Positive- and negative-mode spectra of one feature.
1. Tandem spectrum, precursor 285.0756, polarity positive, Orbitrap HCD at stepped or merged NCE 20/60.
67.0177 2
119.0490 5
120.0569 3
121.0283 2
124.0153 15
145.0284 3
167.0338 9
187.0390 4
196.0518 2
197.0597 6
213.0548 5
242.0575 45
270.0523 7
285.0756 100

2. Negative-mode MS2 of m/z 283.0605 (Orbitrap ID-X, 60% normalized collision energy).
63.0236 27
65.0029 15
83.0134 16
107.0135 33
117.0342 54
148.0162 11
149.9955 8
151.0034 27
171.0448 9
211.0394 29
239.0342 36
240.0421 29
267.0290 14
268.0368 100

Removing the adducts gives 284.0683 from 285.0756 as [M+H]+, 284.0678 from 283.0605 as [M-H]-.
FORMULA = C16H12O5
FRAGMENTS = from the [M-H]- precursor, 268.0368 C15H8O5-; 240.0421 C14H8O4-; 239.0342 C14H7O4-; 151.0034 C7H3O4-; 117.0342 C8H5O-
CLASS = O-methylated flavonoids
NP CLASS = Shikimates and Phenylpropanoids / Flavonoids / Flavones
SMILES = Oc1ccc(-c2cc(=O)c3c(O)cc(OC)cc3o2)cc1
NAME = Genkwanin
REPORTED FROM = Salvia rosmarinus, Daphne genkwa, Salvia yosgadensis, Salvia stenophylla, among others
